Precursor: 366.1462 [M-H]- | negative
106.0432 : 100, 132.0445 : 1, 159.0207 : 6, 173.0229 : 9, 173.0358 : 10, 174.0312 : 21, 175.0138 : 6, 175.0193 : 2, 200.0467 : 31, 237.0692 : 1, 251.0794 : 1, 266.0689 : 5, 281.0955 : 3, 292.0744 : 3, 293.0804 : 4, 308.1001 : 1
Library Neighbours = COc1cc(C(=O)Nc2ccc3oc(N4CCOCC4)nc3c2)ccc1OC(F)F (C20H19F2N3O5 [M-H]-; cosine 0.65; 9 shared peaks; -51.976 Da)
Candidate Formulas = C20H21N3O4 (+0.7 ppm), C17H28ClF2NOS (-3.7 ppm), C18H26NO5P (-3.8 ppm), C14H30N3O2PS2 (+4.8 ppm), C17H22F5NO2 (-9.8 ppm); 75 CHNOPSFCl formulas within 10 ppm
Formula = C20H21N3O4
Fragments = 292.0744 C16H10N3O3-, 281.0955 C16H13N2O3-, 200.0467 C10H6N3O2-, 174.0312 C8H4N3O2-, 173.0358 C9H5N2O2-, 159.0207 C8H3N2O2-
Smiles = COc1cc(C(=O)Nc2ccc3oc(N4CCOCC4)nc3c2)ccc1C
Name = 3-methoxy-4-methyl-N-[2-(morpholin-4-yl)-1,3-benzoxazol-5-yl]benzamide
Instrument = Bruker timsTOF Pro 2
Collision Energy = 60 eV
Ccs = 203.2
